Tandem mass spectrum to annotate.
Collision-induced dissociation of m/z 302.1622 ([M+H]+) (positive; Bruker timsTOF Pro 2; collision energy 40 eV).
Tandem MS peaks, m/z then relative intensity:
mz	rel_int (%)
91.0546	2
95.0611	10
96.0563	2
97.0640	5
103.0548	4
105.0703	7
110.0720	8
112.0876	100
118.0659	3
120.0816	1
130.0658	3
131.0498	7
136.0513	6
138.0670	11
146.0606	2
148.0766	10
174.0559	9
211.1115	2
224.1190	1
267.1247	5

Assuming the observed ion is [M+H]+, M is 302.1622 - 1.0073 = 301.1549 Da.
22 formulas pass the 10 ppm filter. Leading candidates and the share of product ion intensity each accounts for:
C12H20FN5O3 -0.3 ppm, 85%
C15H19N5O2 +3.5 ppm, 98%
C10H20ClN9 +6.3 ppm, 85%
C12H23N5O2S -7.7 ppm, 87%
Scoring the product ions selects C15H19N5O2 (mass error +3.5 ppm, RDBE 9).
Proposed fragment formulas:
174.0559 C10H8NO2+, loss of C5H12N4
148.0766 C9H10NO+, loss of C6H10N4O
138.0670 C6H8N3O+, loss of C9H12N2O
131.0498 C9H7O+, loss of C6H13N5O
112.0876 C5H10N3+, loss of C10H10N2O2
110.0720 C5H8N3+, loss of C10H12N2O2
95.0611 C5H7N2+, loss of C10H13N3O2
Substructure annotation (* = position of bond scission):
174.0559 *C(=O)NCCc1cccc(C(*)=O)c1
148.0766 *CCc1cccc(C(N)=O)c1
138.0670 *C(=O)Nc1nn(C)cc1C
131.0498 *CCc1cccc(C(*)=O)c1
Verdict: 3-(2-{[(1,4-dimethyl-1H-pyrazol-3-yl)carbamoyl]amino}ethyl)benzamide, formula C15H19N5O2, SMILES Cc1cn(C)nc1NC(=O)NCCc1cccc(C(N)=O)c1.
